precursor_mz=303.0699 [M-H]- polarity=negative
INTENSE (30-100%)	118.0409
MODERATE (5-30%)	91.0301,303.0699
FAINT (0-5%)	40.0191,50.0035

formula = C14H10F2N4O2
fragments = 118.0409 C6H4N3-
smiles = O=C(Nc1cccc(OC(F)F)c1)c1ccc2nccn2n1
instrument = Orbitrap ID-X, MSn scans merged into one pseudo-MS2
collision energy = NCE 20/30/40/60 merged
